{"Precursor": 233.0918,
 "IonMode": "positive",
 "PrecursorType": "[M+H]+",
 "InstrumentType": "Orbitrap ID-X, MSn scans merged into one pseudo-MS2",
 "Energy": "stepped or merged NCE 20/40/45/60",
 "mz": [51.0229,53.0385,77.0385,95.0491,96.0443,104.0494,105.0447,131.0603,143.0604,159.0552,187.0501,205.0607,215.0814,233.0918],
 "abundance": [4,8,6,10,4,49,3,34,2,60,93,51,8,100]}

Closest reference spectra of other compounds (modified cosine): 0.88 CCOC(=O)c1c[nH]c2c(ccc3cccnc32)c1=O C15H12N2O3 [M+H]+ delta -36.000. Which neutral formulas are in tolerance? C12H12N2O3 (-1.2 ppm), C9H16ClF3O (+1.5 ppm), C6H13N6O2P (+3.3 ppm); 7 CHNOPSFCl formulas within 5 ppm. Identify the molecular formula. C12H12N2O3. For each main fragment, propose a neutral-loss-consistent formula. 215.0814 C12H11N2O2+; 205.0607 C10H9N2O3+; 187.0501 C10H7N2O2+; 159.0552 C9H7N2O+; 131.0603 C8H7N2+. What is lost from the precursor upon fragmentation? H2O (water) to 215.0814, C2H4 (ethylene) to 205.0607. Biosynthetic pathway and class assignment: Alkaloids > Nicotinic acid alkaloids. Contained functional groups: carboxylic acid, pyridine. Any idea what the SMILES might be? CCn1cc(C(=O)O)c(=O)c2ccc(C)nc21. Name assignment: nalidixic acid.
